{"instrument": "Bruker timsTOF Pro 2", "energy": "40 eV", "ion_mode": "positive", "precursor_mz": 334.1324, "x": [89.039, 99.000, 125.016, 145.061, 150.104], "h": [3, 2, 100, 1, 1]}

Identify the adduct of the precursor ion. [M+H]+
What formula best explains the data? C17H20ClN3O2
SMILES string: C1CC(c2cnn(C)c2)CN1C(=O)COCc1ccccc1Cl
